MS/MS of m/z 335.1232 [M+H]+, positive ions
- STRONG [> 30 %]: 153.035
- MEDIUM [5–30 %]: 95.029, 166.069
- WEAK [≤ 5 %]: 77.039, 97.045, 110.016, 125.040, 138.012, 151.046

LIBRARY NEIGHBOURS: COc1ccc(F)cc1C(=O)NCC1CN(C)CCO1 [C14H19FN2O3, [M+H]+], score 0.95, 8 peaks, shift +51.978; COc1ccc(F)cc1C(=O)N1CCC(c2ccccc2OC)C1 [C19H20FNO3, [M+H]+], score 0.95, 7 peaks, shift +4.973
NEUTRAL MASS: 334.1151
FORMULA: C17H19FN2O2S
FRAGMENTS: 166.069 C9H12NS+; 153.035 C8H6FO2+; 110.016 C6H3FO+; 95.029 C6H4F+
SMILES: n1c(C)csc1C1CCCN(C(=O)c2cc(F)ccc2OC)C1
NAME: 1-(5-fluoro-2-methoxybenzoyl)-3-(4-methyl-1,3-thiazol-2-yl)piperidine
INSTRUMENT: Bruker timsTOF Pro 2
COLLISION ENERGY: 40 eV
CCS: 171.4
